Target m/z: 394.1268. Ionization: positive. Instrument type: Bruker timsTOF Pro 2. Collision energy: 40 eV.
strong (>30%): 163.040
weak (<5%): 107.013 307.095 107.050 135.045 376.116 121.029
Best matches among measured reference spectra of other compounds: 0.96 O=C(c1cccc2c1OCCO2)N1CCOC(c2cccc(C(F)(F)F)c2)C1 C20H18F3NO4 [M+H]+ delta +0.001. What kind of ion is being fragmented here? [M+H]+. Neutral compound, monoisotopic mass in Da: 393.1188. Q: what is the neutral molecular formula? C20H18F3NO4. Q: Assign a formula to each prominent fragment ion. 107.013 C6H3O2+. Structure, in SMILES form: N1(C(=O)c2cccc3c2OCCO3)CCOC(c2ccc(C(F)(F)F)cc2)C1.
